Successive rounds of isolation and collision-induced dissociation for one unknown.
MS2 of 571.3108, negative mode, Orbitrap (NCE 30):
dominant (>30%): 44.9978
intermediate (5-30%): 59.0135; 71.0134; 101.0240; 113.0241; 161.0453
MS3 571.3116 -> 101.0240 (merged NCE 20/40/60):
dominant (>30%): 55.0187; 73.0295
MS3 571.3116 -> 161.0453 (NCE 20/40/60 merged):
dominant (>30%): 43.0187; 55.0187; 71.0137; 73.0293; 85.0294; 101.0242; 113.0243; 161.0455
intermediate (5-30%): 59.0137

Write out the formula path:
C29H47O11- -(C25H42O8)-> C4H5O3-
C29H47O11- -(C23H38O6)-> C6H9O5-
Which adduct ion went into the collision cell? [M+HCOO]-. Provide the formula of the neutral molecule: C28H46O9. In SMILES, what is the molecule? CC(=O)OC(COC1OC(CO)C(O)C(O)C1O)C1(C)C=C2CCC3C(C)(C)C(O)CCC3(C)C2CC1.
